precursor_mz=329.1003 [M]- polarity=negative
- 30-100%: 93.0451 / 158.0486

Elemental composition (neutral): C17H16FN3OS. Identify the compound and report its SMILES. Cc1nc(C(=O)NCCn2cccc2)c(-c2ccc(F)cc2)s1. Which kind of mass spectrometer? Orbitrap ID-X. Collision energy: NCE 60.
